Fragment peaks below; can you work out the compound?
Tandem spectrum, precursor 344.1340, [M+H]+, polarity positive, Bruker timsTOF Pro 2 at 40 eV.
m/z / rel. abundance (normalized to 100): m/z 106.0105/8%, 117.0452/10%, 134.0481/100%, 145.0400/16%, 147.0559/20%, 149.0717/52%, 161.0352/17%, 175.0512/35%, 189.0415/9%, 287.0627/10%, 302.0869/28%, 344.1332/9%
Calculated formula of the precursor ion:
C14H17F3N5O2+
Which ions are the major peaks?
302.0869 C11H11F3N5O2+; 287.0627 C10H8F3N5O2+; 189.0415 C8H5N4O2+
What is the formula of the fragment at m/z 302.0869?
C11H11F3N5O2+
Loss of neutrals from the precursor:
C3H6 (propene) to 302.0869
From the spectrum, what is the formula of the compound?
C14H16F3N5O2
Calculate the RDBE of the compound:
8
Top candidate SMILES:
COc1ccc(C(=O)N(CC(F)(F)F)C(C)C)cc1-n1cnnn1
